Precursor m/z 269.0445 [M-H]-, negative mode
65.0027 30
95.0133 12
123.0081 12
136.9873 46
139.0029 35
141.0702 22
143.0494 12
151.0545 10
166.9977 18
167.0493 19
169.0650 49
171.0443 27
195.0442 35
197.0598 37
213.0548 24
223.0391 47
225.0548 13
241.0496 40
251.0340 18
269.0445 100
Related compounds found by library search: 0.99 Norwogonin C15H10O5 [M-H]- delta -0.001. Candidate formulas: C9H11N4O4P (-0.1 ppm), C6H9F3N6OS (+2.6 ppm), C7H11F5O5 (-3.3 ppm), C15H10O5 (-3.9 ppm); 19 CHNOPSFCl formulas within 5 ppm. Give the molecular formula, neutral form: C15H10O5. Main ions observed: 251.0340 C15H7O4-, 241.0496 C14H9O4-, 225.0548 C14H9O3-, 223.0391 C14H7O3-. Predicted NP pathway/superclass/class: Shikimates and Phenylpropanoids > Flavonoids > Flavones. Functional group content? phenol; benzene ring. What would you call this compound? baicalein. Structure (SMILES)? O=c1cc(-c2ccccc2)oc2cc(O)c(O)c(O)c12. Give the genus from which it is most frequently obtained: Scutellaria. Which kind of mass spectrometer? Orbitrap ID-X. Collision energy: 45% (normalized).
